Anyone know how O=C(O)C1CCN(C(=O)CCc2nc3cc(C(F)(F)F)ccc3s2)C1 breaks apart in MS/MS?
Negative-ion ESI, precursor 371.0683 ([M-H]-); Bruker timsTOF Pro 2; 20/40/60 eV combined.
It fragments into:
114.057   565
161.982   68
181.988   186
191.002   252
192.009   95
201.994   462
228.010   37
256.005   60
273.032   112
327.078   267
371.067   1000
CCS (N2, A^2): 194.1
